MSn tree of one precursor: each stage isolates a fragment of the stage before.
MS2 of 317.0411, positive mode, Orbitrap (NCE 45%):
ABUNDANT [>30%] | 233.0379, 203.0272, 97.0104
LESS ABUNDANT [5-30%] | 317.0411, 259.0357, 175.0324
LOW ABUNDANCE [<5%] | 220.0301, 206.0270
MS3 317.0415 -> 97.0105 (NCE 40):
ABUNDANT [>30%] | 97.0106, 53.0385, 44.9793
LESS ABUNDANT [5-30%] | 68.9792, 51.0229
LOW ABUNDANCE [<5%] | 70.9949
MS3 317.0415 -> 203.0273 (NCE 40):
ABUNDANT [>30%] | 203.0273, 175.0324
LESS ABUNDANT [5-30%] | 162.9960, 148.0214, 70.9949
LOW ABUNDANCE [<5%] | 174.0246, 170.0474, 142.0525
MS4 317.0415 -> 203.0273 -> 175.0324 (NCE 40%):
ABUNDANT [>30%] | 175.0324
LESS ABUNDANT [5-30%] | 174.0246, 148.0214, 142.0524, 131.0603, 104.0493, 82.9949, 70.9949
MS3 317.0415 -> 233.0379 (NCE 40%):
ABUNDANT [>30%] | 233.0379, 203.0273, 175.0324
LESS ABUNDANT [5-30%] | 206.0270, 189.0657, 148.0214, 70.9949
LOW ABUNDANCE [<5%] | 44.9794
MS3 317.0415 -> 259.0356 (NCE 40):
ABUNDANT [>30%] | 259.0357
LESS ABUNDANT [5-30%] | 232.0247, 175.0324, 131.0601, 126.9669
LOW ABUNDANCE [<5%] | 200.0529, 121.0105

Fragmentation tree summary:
C15H13N2O2S2+ -(C10H8N2O2S)-> C5H5S+
C15H13N2O2S2+ -(C5H6OS)-> C10H7N2OS+ -(CO)-> C9H7N2S+
C15H13N2O2S2+ -(C4H4S)-> C11H9N2O2S+
C15H13N2O2S2+ -(C2H2O2)-> C13H11N2S2+
Selected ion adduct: [M+H]+
What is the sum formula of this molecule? C15H12N2O2S2
Which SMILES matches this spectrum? c1cc(Cc2csc(Nc3ccc4c(c3)OCO4)n2)cs1
